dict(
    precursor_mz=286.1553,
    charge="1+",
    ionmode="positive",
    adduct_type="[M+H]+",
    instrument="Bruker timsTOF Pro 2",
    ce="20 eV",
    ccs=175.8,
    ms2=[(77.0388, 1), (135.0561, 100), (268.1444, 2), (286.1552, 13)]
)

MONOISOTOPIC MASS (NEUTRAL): 285.1477
Neutral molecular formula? C16H19N3O2
Annotated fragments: 135.0561 C7H7N2O+
Annotated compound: 5-cyclopropyl-N-(3-propoxyphenyl)-1H-pyrazole-3-carboxamide
Predicted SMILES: CCCOc1cccc(NC(=O)c2cc(C3CC3)[nH]n2)c1
